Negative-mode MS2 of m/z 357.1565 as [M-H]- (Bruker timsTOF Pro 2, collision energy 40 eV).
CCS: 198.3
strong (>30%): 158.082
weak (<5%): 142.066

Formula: C18H22N4O4
Fragments: 158.082 C7H12NO3-
Smiles: Cc1c(CC(=O)N(CC(=O)O)C2CCOCC2)nnn1-c1ccccc1
Name: 2-[2-(5-methyl-1-phenyl-1H-1,2,3-triazol-4-yl)-N-(oxan-4-yl)acetamido]acetic acid
